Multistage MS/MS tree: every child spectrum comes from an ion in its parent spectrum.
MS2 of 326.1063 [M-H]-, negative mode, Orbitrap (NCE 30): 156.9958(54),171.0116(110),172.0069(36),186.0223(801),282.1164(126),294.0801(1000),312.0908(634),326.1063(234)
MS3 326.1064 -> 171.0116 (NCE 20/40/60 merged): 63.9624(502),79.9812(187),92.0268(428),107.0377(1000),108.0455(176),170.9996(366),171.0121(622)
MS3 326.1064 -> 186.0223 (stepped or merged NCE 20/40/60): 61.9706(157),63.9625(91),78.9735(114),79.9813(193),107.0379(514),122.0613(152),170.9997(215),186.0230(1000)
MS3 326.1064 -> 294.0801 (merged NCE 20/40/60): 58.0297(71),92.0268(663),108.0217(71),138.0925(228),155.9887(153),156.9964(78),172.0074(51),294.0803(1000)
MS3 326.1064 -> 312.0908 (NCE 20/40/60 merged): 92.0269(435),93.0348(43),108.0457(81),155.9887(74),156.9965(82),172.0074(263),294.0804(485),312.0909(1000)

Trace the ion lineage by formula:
C15H20NO5S- -(C8H13NO2)-> C7H7O3S-
C15H20NO5S- -(C8H12O2)-> C7H8NO3S-
C15H20NO5S- -(CH4O)-> C14H16NO4S-
C15H20NO5S- -(CH2)-> C14H18NO5S-
Formula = C15H21NO5S
Smiles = C1(CCC(=O)O)CCN(S(=O)(=O)c2cccc(OC)c2)CC1
